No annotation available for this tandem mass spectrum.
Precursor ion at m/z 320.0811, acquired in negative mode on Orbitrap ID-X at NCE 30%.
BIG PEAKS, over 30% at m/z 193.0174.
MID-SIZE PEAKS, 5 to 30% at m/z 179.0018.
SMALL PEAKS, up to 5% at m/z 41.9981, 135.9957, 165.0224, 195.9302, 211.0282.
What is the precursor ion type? [M-H]-
How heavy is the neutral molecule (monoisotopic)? 321.0880
Ion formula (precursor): C15H15ClN3O3-
Annotate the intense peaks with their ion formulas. 193.0174 C9H6ClN2O-; 179.0018 C8H4ClN2O-; 41.9981 CNO-
Can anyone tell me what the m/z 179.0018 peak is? C8H4ClN2O-
Based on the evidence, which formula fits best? C15H16ClN3O3
Key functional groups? amide; benzene ring; pyrimidine; aryl chloride
Suggested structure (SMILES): O=C(Cn1cnc2cc(Cl)ccc2c1=O)NCC1CCCO1
